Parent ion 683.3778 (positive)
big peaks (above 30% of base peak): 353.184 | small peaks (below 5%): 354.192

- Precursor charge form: [2M+Na]+
- Identify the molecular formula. C19H26N2O3
- Assign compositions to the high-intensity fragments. 353.184 C19H26N2NaO3+
- MS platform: Bruker timsTOF Pro 2
- CE: 40 eV
- Collision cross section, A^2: 264.1
